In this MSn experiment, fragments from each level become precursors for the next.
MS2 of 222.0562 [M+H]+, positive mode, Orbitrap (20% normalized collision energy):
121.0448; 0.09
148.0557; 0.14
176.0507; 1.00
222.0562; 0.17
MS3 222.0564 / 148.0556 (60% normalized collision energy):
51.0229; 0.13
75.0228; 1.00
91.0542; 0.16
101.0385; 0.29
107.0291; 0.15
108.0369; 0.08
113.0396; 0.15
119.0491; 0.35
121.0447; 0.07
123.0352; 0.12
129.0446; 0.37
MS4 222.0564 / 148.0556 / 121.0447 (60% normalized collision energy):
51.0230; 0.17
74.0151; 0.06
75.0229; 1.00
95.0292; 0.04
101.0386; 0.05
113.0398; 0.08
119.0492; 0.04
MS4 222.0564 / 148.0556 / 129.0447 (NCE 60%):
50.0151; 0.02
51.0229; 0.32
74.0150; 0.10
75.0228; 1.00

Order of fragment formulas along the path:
C11H9FNO3+, minus C2H2O3 gives C9H7FN+, minus CHN gives C8H6F+
{"formula": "C11H8FNO3", "smiles": "O=C(O)Cc1coc(-c2ccc(F)cc2)n1"}
